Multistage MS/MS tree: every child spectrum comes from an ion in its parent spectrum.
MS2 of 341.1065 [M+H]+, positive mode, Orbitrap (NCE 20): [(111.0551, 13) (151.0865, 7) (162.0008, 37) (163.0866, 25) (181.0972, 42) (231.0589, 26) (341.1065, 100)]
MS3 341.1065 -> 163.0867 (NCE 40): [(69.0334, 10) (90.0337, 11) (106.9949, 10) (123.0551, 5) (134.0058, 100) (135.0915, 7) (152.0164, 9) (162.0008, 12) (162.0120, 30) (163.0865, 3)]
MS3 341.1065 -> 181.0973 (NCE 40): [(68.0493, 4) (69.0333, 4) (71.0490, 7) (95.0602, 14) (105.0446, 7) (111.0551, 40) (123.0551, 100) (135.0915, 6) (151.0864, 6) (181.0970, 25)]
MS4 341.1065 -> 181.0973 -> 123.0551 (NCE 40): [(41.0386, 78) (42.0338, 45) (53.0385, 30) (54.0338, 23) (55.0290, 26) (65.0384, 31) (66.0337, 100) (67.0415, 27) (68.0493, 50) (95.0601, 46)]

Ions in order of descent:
C17H17N4O2S+ -(C8H6N2OS)-> C9H11N2O+
Formula: C17H16N4O2S
Smiles: Cc1ccc(=O)n(CC2CN(C(=O)c3ccc4ncsc4c3)C2)n1
